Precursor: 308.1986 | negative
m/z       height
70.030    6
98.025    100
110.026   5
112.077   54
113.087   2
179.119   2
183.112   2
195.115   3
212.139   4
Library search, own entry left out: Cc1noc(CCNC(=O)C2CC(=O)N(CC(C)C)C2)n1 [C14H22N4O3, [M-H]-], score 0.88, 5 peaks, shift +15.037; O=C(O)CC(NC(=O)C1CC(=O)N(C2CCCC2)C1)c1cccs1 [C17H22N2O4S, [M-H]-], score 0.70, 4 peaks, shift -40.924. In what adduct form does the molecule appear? [M-H]-. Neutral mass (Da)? 309.2052. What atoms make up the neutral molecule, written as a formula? C16H27N3O3. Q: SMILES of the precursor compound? O=C(CCNC(=O)C1CCCC1)NCC(=O)N1CCCCC1. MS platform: Bruker timsTOF Pro 2. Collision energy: 40 eV. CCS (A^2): 179.3.
